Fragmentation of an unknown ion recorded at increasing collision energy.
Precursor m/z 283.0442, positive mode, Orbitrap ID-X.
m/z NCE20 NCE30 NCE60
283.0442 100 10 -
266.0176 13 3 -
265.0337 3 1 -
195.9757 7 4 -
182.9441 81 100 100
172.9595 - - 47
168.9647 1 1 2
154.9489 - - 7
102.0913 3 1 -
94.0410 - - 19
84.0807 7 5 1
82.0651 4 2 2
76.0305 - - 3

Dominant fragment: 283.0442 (C12H16BrN2O+) at low energy, 182.9441 (C7H4BrO+) at high energy.
Adduct: [M+H]+
Formula: C12H15BrN2O
Smiles: NCC1CCN(C(=O)c2ccc(Br)cc2)C1
